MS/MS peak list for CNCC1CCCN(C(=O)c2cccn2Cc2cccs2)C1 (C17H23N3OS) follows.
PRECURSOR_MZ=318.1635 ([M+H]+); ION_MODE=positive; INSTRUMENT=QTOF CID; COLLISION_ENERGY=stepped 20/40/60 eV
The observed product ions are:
5-30%:
96.0815; 124.0765; 155.1189; 287.1219
above 30% of base peak:
97.0114; 190.0330; 318.1643
Ion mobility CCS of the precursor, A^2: 167.0
